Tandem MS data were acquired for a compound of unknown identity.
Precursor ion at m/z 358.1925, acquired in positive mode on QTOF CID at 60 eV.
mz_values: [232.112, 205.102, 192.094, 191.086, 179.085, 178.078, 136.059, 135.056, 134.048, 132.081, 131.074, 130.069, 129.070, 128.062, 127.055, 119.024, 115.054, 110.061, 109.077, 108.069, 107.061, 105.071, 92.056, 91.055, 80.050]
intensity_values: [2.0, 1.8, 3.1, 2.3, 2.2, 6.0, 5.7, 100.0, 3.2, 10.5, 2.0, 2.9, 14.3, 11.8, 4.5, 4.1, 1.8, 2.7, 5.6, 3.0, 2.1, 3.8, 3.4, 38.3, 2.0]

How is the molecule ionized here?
[M+H]+
Exact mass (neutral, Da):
357.1841
Assign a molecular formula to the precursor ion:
C23H24N3O+
Give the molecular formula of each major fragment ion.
178.078 C14H10+; 135.056 C7H7N2O+; 132.081 C9H10N+; 129.070 C10H9+; 128.062 C10H8+; 127.055 C10H7+; 109.077 C6H9N2+; 91.055 C7H7+
Propose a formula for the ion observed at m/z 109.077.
C6H9N2+
Which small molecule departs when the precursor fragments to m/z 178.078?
C9H14N3O
What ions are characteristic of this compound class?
91.055 = benzyl/tropylium
Give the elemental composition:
C23H23N3O
Equivalents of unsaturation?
14
Contained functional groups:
urea, benzene ring, pyridine
Give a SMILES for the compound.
Cc1cc(NC(=O)N2CCc3ccccc3C2Cc2ccccc2)ccn1
